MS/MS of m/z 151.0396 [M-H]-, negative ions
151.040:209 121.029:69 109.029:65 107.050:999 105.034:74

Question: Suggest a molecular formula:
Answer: C8H8O3
Question: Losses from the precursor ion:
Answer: CH2O (formaldehyde) to 121.029; CO2 (carbon dioxide) to 107.050; CH2O2 (formic acid (or H2O + CO)) to 105.034
Question: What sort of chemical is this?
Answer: Benzenoids > Benzene and substituted derivatives > Benzoic acids and derivatives
Question: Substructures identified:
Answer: carboxylic acid, alcohol, benzene ring
Question: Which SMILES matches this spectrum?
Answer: C(O)c1ccccc1C(=O)O
Question: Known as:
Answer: 2-(HYDROXYMETHYL)BENZOIC ACID
Question: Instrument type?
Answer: Orbitrap ID-X
Question: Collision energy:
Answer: 30% (normalized)
